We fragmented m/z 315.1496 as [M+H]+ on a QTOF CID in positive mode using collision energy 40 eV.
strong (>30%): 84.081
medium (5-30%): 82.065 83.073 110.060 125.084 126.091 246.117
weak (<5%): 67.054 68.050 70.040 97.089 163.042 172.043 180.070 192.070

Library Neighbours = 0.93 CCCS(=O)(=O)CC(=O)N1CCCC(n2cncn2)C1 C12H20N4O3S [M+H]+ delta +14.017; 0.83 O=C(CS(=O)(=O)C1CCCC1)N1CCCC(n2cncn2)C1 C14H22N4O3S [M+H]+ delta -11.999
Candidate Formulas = C13H22N4O3S (+3.4 ppm), C11H24FN2O5P (+5.2 ppm), C18H22N2OS (-9.4 ppm), C12H21F3N2O4 (-9.6 ppm); 40 CHNOPSFCl formulas within 10 ppm
Formula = C13H22N4O3S
Fragments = 246.117 C11H20NO3S+, 126.091 C7H12NO+, 84.081 C5H10N+, 83.073 C5H9N+, 82.065 C5H8N+
Diagnostic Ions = 84.081 = tetrahydropyridinium (piperidine type)
Rdbe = 5
Groups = amide, sulfone, piperidine
Smiles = n1cnn(C2CCCN(C(=O)CS(=O)(=O)CC(C)C)C2)c1
